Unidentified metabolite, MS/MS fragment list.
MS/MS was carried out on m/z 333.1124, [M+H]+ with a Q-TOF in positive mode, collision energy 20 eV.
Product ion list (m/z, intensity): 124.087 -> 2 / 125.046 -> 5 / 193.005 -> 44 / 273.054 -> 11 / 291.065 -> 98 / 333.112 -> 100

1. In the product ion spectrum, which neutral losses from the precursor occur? C3H6 (propene) to 291.065
2. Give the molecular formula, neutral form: C16H17ClN4O2
3. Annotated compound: 5-chloro-3-methyl-N-{[4-(propan-2-yl)-4H-1,2,4-triazol-3-yl]methyl}-1-benzofuran-2-carboxamide
4. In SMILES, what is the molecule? Cc1c(C(=O)NCc2nncn2C(C)C)oc2ccc(Cl)cc12
